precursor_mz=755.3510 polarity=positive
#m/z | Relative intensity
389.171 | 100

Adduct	[2M+Na]+
Neutral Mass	366.1804
Formula	C19H22N6O2
Instrument	Bruker timsTOF Pro 2
Collision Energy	stepped 20/40/60 eV
Ccs	265.9
